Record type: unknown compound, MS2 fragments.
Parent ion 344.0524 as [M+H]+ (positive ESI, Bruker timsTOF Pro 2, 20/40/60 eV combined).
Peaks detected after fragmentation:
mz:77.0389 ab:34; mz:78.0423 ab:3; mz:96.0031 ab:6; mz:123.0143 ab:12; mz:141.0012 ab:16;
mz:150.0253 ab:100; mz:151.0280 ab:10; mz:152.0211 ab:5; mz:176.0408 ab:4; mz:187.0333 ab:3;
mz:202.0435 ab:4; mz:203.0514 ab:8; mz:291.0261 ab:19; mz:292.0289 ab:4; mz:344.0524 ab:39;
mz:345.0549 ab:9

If [M+H]+ is correct, the neutral compound is 344.0524 - 1.0073 = 343.0451 Da.
Formula: C16H13N3O2S2, +0.6 ppm, RDBE 12 (one of 110 candidates at 10 ppm).
What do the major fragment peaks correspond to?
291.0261 C13H11N2O2S2+, loss of C3H3N
150.0253 C7H6N2S+, loss of C9H8NO2S
141.0012 C6H5O2S+, loss of C10H9N3S
123.0143 C6H5NS+, loss of C10H9N2O2S
77.0389 C6H5+, loss of C10H9N3O2S2; phenyl
Candidate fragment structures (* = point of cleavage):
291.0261 *N(c1nc2ccccc2s1)S(=O)(=O)c1ccccc1
150.0253 *N(*)c1nc2ccccc2s1
141.0012 *S(=O)(=O)c1ccccc1
77.0389 *c1ccccc1
The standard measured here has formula C16H13N3O2S2 and structure N#CCCN(c1nc2ccccc2s1)S(=O)(=O)c1ccccc1.
